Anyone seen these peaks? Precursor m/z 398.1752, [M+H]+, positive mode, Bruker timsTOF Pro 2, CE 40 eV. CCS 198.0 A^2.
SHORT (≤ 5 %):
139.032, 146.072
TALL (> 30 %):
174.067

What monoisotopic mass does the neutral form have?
397.1669
Predicted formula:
C21H24ClN5O
Tentative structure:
Cc1cc(C)n2ncc(C(=O)N3CCN(C(C)c4ccccc4Cl)CC3)c2n1
